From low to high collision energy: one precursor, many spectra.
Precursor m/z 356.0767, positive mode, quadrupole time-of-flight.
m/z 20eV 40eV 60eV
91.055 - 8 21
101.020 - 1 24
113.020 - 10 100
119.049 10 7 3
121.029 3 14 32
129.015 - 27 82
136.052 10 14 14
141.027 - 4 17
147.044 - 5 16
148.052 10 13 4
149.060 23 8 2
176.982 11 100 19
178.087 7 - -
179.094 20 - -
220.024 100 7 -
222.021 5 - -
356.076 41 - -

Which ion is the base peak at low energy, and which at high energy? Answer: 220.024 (C8H8F2NO2S+) and 113.020 (C6H3F2+), respectively.
Adduct	[M+H]+
Fragments	220.024 C8H8F2NO2S+, 179.094 C10H13NO2+, 176.982 C6H3F2O2S+, 149.060 C9H9O2+, 148.052 C9H8O2+, 147.044 C9H7O2+, 121.029 C7H5O2+, 113.020 C6H3F2+
Formula	C16H15F2NO4S
Smiles	CN(CC1COc2ccccc2O1)S(=O)(=O)c1ccc(F)cc1F
